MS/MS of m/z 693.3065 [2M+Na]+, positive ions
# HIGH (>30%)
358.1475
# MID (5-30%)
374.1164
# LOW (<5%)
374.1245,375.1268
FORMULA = C16H22FN5S
FRAGMENTS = 358.1475 C16H22FN5NaS+
INSTRUMENT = Bruker timsTOF Pro 2
COLLISION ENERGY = 20 eV
CCS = 253.7
